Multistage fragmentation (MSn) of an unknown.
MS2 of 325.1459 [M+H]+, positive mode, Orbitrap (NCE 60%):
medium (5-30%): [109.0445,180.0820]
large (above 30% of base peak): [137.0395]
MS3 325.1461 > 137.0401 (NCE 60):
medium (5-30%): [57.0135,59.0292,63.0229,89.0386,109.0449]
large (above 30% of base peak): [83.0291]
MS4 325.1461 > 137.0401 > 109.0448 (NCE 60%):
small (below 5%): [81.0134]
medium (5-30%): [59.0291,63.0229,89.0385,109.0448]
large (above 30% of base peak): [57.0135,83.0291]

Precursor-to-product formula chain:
C18H18FN4O+ -(C10H12N4)-> C8H6FO+ -(CO)-> C7H6F+
Formula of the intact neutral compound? C18H17FN4O. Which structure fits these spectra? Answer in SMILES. c1(C(=O)NCCn2cc(-c3ccccc3)nn2)cccc(C)c1F.
